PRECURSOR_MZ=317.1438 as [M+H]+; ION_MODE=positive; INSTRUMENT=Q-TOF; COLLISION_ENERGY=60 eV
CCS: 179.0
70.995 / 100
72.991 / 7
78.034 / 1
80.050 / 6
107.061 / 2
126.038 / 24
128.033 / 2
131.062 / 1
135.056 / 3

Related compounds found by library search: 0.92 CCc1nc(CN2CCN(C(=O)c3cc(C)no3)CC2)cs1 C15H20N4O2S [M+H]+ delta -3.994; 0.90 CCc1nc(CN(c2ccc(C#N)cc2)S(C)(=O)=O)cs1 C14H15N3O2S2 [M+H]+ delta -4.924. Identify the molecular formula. C16H20N4OS. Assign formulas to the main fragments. 135.056 C7H7N2O+; 126.038 C6H8NS+; 80.050 C5H6N+. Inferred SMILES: C=CCNC(=O)c1ccc(N(C)Cc2csc(CC)n2)nc1. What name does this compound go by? 6-{[(2-ethyl-1,3-thiazol-4-yl)methyl](methyl)amino}-N-(prop-2-en-1-yl)pyridine-3-carboxamide.
